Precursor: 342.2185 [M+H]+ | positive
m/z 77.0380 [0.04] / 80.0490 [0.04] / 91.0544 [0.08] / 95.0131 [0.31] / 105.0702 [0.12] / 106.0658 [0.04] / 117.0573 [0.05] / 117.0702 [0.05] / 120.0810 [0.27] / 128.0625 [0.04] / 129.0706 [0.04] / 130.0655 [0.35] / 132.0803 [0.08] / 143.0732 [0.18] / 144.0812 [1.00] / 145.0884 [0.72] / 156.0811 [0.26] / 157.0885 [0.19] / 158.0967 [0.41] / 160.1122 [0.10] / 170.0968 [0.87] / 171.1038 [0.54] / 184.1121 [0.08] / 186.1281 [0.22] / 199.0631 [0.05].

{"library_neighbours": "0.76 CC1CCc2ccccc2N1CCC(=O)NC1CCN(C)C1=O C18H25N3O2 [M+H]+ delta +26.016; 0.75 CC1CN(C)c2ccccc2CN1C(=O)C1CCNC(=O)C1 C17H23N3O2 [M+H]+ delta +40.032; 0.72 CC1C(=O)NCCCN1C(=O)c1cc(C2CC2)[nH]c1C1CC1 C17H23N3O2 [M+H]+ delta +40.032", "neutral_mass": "341.2103", "formula": "C20H27N3O2", "rdbe": "9", "smiles": "N1(C(=O)c2ccoc2)CCC(Nc2ccc(C)cc2CN(C)C)CC1", "instrument": "Bruker timsTOF Pro 2", "collision_energy": "60 eV", "ccs": "177.0"}
